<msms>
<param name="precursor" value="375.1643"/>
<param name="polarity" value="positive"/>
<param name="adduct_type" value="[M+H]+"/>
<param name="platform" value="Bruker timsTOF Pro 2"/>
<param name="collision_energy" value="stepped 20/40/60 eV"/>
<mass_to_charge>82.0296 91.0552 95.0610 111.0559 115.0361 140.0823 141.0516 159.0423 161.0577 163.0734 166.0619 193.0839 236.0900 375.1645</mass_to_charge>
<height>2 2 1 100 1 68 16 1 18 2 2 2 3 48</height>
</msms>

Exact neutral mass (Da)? 374.1566
Molecular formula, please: C16H21F3N4O3
Precursor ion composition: C16H22F3N4O3+
Which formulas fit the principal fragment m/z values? 161.0577 C8H8F3+; 141.0516 C5H8F3O+; 140.0823 C6H10N3O+
Fragment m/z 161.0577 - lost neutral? C8H14N4O3
Deduced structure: COC1(C(F)(F)F)CC2CC1CC2NC(=O)N1CC(c2nc(C)no2)C1
